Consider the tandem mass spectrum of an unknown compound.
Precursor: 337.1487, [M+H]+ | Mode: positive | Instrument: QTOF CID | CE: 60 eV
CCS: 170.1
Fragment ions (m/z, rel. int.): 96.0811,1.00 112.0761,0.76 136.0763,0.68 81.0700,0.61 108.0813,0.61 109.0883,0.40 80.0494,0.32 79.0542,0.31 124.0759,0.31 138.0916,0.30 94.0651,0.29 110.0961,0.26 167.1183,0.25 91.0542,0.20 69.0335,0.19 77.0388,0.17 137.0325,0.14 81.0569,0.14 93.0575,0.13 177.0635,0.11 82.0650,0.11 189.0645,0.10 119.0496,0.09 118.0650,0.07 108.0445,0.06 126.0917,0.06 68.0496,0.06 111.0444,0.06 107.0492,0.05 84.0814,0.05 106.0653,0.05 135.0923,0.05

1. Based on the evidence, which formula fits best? C13H19F3N4O3
2. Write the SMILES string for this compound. c1(CN2CCCC(O)(CC(=O)NC)C2)nc(CC(F)(F)F)no1
